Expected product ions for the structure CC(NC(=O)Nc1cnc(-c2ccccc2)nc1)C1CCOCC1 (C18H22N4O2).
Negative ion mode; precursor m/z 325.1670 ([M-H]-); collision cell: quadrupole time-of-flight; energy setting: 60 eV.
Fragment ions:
mz_values: [116.051, 143.062, 170.073]
intensity_values: [62, 967, 1000]
label: [null, null, "C10H8N3-"]
CCS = 189.2
